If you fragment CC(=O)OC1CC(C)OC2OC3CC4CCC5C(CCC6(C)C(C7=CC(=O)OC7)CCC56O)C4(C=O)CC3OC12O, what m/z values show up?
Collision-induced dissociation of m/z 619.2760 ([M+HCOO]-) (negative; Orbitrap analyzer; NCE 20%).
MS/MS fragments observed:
>30%: [169.051 [C8H9O4-]]
5-30%: [127.040 [C6H7O3-]]
<5%: [403.213 [C23H31O6-]]
